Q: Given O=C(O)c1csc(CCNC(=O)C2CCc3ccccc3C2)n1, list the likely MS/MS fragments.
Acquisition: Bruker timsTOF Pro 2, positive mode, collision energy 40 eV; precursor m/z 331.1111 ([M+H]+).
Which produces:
131.0862 (100), 138.0015 (88), 156.0121 (14), 91.0547 (13), 126.0014 (12), 155.0282 (7), 144.0121 (5), 129.0706 (5), 173.0386 (4), 110.0065 (3), 116.0623 (3)
CCS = 173.6
